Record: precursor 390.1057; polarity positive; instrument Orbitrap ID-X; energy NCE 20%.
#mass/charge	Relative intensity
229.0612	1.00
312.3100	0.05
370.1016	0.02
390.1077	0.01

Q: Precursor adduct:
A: [M+H]+
Q: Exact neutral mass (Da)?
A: 389.0987
Q: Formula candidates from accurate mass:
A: C19H14F3N3O3 (-0.8 ppm), C16H18ClF6NO (+0.8 ppm), C21H18ClF2NO2 (-2.5 ppm), C16H24ClN3O2S2 (-3.7 ppm); 73 CHNOPSFCl formulas within 5 ppm
Q: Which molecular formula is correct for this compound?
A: C19H14F3N3O3
Q: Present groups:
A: amide; benzene ring; trifluoromethyl
Q: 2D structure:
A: Cc1cc(C(=O)Nc2cccc(C(=O)Nc3cccc(C(F)(F)F)c3)c2)on1
